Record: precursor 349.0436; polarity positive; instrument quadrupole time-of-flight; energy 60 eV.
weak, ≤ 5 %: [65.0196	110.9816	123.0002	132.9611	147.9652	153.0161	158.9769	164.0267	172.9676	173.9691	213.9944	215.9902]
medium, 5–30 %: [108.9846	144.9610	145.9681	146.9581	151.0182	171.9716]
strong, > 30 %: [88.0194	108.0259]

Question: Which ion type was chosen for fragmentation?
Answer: [M+H]+
Question: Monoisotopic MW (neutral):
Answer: 348.0356
Question: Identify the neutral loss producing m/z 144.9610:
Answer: C7H10F2N4O
Question: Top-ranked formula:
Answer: C13H12Cl2F2N4O
Question: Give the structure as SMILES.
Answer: CCN(CC(F)F)C(=O)c1cnnn1-c1cccc(Cl)c1Cl
Question: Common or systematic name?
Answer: 1-(2,3-dichlorophenyl)-N-(2,2-difluoroethyl)-N-ethyl-1H-1,2,3-triazole-5-carboxamide
